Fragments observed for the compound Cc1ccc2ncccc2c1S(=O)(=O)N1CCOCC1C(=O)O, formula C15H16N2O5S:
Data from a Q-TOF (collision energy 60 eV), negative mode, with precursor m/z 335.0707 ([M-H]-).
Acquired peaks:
63.9625; 0.038 = O2S-
142.0667; 1.000 = C10H8N-
158.0620; 0.342
160.0224; 0.657 = C9H6NS-
188.0181; 0.393 = C10H6NOS-
222.0240; 0.028
CCS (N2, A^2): 171.5
